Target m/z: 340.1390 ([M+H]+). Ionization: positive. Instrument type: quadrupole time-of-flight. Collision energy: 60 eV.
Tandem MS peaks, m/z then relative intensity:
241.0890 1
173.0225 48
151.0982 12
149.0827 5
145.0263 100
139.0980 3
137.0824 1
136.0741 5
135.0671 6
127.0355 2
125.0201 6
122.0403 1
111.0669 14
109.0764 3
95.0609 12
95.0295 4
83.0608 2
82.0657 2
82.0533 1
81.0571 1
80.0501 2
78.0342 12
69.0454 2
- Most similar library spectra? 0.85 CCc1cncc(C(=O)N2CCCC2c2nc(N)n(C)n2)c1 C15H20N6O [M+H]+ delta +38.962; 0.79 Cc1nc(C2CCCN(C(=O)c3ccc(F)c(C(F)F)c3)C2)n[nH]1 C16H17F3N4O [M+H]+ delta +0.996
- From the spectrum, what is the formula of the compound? C15H16F3N5O
- Which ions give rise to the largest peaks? 173.0225 C8H4F3O+; 151.0982 C7H11N4+; 145.0263 C7H4F3+; 111.0669 C4H7N4+; 78.0342 C5H4N+
- Structure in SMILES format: Cn1nc(C2CCCN2C(=O)c2ccc(F)c(C(F)F)c2)nc1N
